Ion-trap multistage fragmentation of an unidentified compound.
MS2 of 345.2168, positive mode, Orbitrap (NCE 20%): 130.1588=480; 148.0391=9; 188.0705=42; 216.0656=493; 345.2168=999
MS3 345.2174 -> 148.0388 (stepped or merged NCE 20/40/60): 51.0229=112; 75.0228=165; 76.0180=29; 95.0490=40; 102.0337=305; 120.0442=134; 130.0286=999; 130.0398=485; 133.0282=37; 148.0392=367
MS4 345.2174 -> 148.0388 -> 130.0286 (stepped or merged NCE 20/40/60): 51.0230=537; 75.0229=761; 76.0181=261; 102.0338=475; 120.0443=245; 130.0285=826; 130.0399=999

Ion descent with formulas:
C20H29N2O3+ -(C12H23NO)-> C8H6NO2+ -(H2O)-> C8H4NO+
ADDUCT	[M+H]+
FORMULA	C20H28N2O3
SMILES	CC(C)CN(CC(C)C)C(=O)CCCN1C(=O)c2ccccc2C1=O
